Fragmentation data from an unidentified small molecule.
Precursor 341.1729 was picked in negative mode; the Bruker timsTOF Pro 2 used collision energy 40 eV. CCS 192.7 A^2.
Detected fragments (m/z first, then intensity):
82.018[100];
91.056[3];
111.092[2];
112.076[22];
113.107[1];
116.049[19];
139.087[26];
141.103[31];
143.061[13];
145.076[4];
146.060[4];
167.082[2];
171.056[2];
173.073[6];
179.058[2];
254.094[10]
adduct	[M-H]-
formula	C17H22N6O2
smiles	CC(C)C1C(=O)NCCN1C(=O)Nc1cn(Cc2ccccc2)nn1
